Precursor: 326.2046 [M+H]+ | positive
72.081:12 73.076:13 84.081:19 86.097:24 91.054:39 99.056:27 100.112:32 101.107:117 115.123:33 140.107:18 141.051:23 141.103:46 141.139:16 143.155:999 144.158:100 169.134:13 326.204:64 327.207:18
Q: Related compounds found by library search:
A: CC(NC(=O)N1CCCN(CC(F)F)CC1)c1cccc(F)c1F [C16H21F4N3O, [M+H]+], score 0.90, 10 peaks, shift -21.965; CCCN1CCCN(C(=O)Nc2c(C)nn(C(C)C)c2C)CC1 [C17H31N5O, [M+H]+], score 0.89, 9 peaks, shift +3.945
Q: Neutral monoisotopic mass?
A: 325.1966
Q: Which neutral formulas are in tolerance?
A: C12H31N5OS2 (+1.0 ppm), C17H25F2N3O (+2.3 ppm), C10H28N7O3P (-5.5 ppm), C14H32ClN3OS (+5.7 ppm), C14H29F2N3OS (-8.0 ppm); 19 CHNOPSFCl formulas within 10 ppm
Q: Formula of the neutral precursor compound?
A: C17H25F2N3O
Q: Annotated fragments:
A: 143.155 C8H19N2+; 141.103 C7H13N2O+; 115.123 C6H15N2+; 101.107 C5H13N2+; 100.112 C6H14N+; 91.054 C7H7+
Q: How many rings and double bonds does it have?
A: 6
Q: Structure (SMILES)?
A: CC(C)N1CCCN(C(=O)NC(c2ccccc2)C(F)F)CC1
Q: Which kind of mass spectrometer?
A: Bruker timsTOF Pro 2
Q: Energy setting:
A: stepped 20/40/60 eV
Q: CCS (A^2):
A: 175.0
